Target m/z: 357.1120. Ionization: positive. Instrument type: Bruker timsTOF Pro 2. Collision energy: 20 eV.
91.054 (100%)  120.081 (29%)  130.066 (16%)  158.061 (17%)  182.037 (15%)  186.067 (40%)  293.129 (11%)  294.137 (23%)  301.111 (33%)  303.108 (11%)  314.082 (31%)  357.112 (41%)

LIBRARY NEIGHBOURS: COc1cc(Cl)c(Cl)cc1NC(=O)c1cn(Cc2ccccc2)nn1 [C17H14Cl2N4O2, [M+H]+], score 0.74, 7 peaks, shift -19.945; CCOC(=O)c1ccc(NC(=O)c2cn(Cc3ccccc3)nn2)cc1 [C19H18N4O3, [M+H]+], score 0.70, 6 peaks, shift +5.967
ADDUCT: [M+H]+
FORMULA: C18H17ClN4O2
NAME: 1-benzyl-N-(4-chloro-2-methoxy-5-methylphenyl)-1H-1,2,3-triazole-4-carboxamide
SMILES: COc1cc(Cl)c(C)cc1NC(=O)c1cn(Cc2ccccc2)nn1
